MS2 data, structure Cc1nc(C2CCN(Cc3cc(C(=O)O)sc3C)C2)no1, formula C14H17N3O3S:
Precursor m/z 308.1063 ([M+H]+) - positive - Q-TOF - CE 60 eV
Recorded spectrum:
155.017 100 C7H7O2S+
127.022 70 C6H7OS+
109.011 62 C6H5S+
77.039 50
111.027 41 C6H7S+
137.006 36 C7H5OS+
78.047 22
85.011 21 C4H5S+
67.055 13 C5H7+
99.027 12 C5H7S+
65.040 8 C5H5+
84.056 5
108.056 5 C5H6N3+
70.996 5
97.012 3 C5H5S+
94.042 3
CCS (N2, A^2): 173.9
